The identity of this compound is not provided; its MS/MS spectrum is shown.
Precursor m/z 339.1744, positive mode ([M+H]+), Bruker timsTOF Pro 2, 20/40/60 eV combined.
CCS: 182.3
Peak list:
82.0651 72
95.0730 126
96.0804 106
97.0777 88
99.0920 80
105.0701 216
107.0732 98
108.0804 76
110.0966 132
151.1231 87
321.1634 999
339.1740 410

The [M+H]+ assignment implies a neutral mass of 339.1744 - 1.0073 = 338.1671 Da.
Candidates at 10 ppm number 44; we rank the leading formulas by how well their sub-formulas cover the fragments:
C15H20F2N6O +1.4 ppm, 96%
C12H21F3N6O2 -2.0 ppm, 96%
C17H26N2O3S +2.1 ppm, 96%
C17H23FN2O4 +8.7 ppm, 96%
C15H20F2N6O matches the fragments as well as C17H26N2O3S; still, the formula is C17H26N2O3S (+2.1 ppm, RDBE 6).
Going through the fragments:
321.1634 C17H25N2O2S+, loss of water (H2O)
110.0966 C7H12N+, loss of C10H15NO3S
107.0732 C7H9N+, loss of C10H18NO3S
105.0701 C8H9+, loss of C9H18N2O3S
97.0777 C5H9N2+, loss of C12H18O3S
96.0804 C6H10N+, loss of C11H17NO3S
95.0730 C6H9N+, loss of C11H18NO3S
It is 1-cyclopropyl-2-[4-(2-phenylethanesulfonyl)piperazin-1-yl]ethan-1-ol, C17H26N2O3S; SMILES string O=S(=O)(CCc1ccccc1)N1CCN(CC(O)C2CC2)CC1.
